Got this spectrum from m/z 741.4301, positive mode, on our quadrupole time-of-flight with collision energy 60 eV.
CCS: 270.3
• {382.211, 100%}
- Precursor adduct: [2M+Na]+
- Which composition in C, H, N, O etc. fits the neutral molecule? C20H29N3O3
